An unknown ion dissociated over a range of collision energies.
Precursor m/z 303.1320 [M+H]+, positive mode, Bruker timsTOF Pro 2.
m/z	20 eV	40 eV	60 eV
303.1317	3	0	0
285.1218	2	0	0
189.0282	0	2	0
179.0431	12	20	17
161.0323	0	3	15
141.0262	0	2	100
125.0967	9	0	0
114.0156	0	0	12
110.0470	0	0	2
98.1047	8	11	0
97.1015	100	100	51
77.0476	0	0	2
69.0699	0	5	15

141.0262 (C6H3F2N2+) becomes the base peak at high energy, while 97.1015 (C7H13+) holds that role at low energy.
formula	C14H17F3N2O2
smiles	CC1CCCC(C(=O)Nc2cc(C(F)(F)F)c[nH]c2=O)C1
name	3-methyl-N-[2-oxo-5-(trifluoromethyl)-1,2-dihydropyridin-3-yl]cyclohexane-1-carboxamide
